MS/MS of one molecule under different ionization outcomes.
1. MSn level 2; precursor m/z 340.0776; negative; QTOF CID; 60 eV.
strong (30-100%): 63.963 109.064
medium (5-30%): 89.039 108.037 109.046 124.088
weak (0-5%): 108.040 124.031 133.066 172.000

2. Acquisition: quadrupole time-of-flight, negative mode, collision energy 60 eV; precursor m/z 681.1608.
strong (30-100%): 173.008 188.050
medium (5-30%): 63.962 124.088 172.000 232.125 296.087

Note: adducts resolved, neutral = 341.0849 from 340.0776 as [M-H]-, 341.0840 from 681.1608 as [2M-H]-.
1. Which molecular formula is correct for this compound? C14H16FN3O4S
2. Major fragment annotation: from the [2M-H]- precursor, 188.050 C6H10N3O2S-; 173.008 C7H6FO2S-; 124.088 C6H10N3-; 63.962 O2S-
3. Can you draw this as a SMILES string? CCc1nn(C)cc1NS(=O)(=O)c1cc(F)c(C)c(C(=O)O)c1
